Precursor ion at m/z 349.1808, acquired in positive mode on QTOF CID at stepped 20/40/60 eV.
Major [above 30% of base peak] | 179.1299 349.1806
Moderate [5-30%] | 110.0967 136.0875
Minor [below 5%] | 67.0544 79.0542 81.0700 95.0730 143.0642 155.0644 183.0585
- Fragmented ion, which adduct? [M+H]+
- What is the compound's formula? C16H24N6OS
- Assigned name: N-(4-ethyl-5-methyl-1,3-thiazol-2-yl)-2-{3-[(1H-1,2,4-triazol-1-yl)methyl]piperidin-1-yl}acetamide
- Can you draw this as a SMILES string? N1(CC(=O)Nc2nc(CC)c(C)s2)CCCC(Cn2cncn2)C1
